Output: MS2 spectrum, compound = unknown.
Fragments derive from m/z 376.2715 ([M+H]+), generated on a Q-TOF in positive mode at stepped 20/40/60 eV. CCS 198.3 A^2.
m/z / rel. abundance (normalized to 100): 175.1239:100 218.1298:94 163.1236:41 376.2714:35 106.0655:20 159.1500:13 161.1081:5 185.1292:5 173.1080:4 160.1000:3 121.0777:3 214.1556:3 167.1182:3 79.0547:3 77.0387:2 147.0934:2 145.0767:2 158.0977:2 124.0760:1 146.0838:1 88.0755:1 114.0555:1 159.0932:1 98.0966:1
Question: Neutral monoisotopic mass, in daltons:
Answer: 375.2634
Question: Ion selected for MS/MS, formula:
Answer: C20H34N5O2+
Question: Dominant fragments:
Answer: 218.1298 C12H16N3O+, 185.1292 C9H17N2O2+, 175.1239 C11H15N2+, 173.1080 C11H13N2+, 163.1236 C10H15N2+, 161.1081 C10H13N2+, 159.1500 C8H19N2O+, 106.0655 C7H8N+
Question: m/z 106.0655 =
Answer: C7H8N+
Question: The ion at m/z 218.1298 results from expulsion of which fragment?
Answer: C8H18N2O
Question: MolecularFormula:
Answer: C20H33N5O2
Question: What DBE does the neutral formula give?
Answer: 7
Question: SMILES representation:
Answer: Cc1ccc(CNC(=O)N2CCN(CCO)C(C)(C)C2)c(N2CCCC2)n1
